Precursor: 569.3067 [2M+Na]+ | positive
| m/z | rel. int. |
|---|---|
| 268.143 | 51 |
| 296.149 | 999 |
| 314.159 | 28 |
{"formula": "C14H19N5O", "precursor_ion": "C28H38N10NaO2+", "smiles": "CC1(C)CCC(NC(=O)c2ccc3nnnn3c2)CC1", "instrument": "Bruker timsTOF Pro 2", "collision_energy": "20 eV", "ccs": "280.2"}
